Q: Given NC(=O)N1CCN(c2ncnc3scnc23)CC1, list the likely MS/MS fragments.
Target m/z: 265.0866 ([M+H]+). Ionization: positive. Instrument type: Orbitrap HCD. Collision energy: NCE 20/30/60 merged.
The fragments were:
5 to 30% | 44.0495,70.0286,70.0650,135.9963,153.0228,205.0543
over 30% | 152.0275,179.0386,206.0495,222.0807,248.0599,265.0864
